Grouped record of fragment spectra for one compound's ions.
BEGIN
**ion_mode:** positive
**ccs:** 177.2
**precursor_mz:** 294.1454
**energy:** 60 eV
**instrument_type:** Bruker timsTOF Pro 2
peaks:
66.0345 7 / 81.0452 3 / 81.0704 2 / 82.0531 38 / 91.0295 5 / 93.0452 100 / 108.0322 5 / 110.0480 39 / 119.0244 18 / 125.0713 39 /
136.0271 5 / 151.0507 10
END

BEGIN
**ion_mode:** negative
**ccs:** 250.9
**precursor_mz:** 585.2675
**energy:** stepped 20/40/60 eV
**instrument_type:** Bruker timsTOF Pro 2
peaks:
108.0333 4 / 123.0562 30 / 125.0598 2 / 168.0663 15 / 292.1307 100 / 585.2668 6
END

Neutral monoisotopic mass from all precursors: 293.1381 from 294.1454 as [M+H]+; 293.1374 from 585.2675 as [2M-H]-.
Question: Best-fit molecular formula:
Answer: C14H19N3O4
Question: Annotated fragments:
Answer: from the [2M-H]- precursor, 292.1307 C14H18N3O4-; 168.0663 C8H10NO3-; 123.0562 C6H7N2O-
Question: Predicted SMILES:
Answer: O(C)c1cc(NC(=O)NC2CCC(C(=O)O)CC2)ccn1
